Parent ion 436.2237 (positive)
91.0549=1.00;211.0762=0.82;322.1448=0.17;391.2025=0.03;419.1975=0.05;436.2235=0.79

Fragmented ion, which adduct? [M+H]+. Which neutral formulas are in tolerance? C18H34F4NO4P (+0.6 ppm), C25H29N3O4 (+1.4 ppm), C21H33F3NO3P (+3.2 ppm), C17H31ClF5N5 (-5.5 ppm), C28H31ClFN (+8.1 ppm); 114 CHNOPSFCl formulas within 10 ppm. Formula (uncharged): C25H29N3O4. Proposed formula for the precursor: C25H30N3O4+. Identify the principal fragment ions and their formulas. 419.1975 C25H27N2O4+, 322.1448 C20H20NO3+, 211.0762 C14H11O2+, 91.0549 C7H7+. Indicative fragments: 91.0549 = benzyl/tropylium. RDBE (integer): 13. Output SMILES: NC(=O)C1CCCN1C(=O)C1CCN(C(=O)c2ccc(OCc3ccccc3)cc2)CC1. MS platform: Bruker timsTOF Pro 2. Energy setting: stepped 20/40/60 eV. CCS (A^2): 206.8.
